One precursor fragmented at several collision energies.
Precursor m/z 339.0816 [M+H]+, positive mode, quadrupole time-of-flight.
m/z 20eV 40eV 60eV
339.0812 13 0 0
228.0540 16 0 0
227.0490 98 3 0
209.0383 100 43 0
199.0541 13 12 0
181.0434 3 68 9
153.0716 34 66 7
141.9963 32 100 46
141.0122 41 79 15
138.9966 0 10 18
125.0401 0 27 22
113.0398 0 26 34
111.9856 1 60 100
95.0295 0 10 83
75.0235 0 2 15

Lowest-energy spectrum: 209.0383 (C9H9N2O2S+) on top. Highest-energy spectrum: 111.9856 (C4H2NOS+) on top.
Fragments	227.0490 C9H11N2O3S+, 209.0383 C9H9N2O2S+, 199.0541 C8H11N2O2S+, 181.0434 C8H9N2OS+, 153.0716 C9H10FO+, 141.9963 C5H4NO2S+, 141.0122 C5H5N2OS+, 113.0398 C6H6FO+
Formula	C15H15FN2O4S
Smiles	CC(C)(Oc1ccc(F)cc1)C(=O)NCc1nc(C(=O)O)cs1
Name	2-{[2-(4-fluorophenoxy)-2-methylpropanamido]methyl}-1,3-thiazole-4-carboxylic acid
